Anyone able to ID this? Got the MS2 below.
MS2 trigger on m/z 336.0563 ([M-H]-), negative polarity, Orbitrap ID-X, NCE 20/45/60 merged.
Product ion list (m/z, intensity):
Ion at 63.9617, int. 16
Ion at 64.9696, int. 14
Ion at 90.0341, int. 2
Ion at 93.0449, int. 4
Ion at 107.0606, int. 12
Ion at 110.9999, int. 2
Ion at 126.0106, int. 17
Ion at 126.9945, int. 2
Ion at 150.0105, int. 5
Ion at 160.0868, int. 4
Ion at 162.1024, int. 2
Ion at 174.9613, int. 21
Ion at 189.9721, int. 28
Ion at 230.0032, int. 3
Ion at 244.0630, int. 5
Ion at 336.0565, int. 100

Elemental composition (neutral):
C15H16ClN3O2S
Compound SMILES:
c1ccc(N2CCC(NS(=O)(=O)c3cccc(Cl)c3)C2)nc1
